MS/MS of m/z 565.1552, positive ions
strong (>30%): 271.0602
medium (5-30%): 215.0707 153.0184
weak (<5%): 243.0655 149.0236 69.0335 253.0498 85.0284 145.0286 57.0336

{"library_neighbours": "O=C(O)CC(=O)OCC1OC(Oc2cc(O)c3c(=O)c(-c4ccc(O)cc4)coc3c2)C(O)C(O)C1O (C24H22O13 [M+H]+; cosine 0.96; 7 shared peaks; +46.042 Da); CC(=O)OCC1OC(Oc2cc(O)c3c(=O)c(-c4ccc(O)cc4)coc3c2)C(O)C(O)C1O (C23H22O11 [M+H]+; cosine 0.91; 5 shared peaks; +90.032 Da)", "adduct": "[M+H]+", "formula": "C26H28O14", "fragments": "271.0602 C15H11O5+; 243.0655 C14H11O4+; 153.0184 C7H5O4+; 149.0236 C8H5O3+", "diagnostic_ions": "153.0184 = flavonoid A-ring RDA ion (1,3A+)", "class": "Isoflavonoids / Isoflavonoid O-glycosides", "groups": "phenol, alcohol, glycoside, benzene ring", "smiles": "O=c1c(-c2ccc(O)cc2)coc2cc(OC3OC(COC4OCC(O)(CO)C4O)C(O)C(O)C3O)cc(O)c12", "name": "Ambocin", "main_family": "Fabaceae", "instrument": "Orbitrap ID-X", "collision_energy": "NCE 60%"}
